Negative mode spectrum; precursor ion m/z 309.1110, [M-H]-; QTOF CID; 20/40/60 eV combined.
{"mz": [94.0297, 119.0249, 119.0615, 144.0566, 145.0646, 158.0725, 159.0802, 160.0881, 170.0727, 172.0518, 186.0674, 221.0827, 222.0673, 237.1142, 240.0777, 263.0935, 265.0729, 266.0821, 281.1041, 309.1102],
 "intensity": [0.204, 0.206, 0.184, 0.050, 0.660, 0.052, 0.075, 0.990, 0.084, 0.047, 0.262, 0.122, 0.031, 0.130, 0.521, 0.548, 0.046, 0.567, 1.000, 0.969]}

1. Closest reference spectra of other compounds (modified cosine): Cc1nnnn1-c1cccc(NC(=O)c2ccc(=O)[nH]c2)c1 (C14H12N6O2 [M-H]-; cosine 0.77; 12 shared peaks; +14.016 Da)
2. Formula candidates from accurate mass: C15H14N6O2 (+1.5 ppm), C14H19ClN4O2 (-4.4 ppm), C13H24FO3PS (+4.8 ppm), C17H20F2OS (-6.5 ppm); 46 CHNOPSFCl formulas within 10 ppm
3. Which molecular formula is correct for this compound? C15H14N6O2
4. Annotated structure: Cc1ccc(NC(=O)c2cccnc2O)cc1-n1nnnc1C
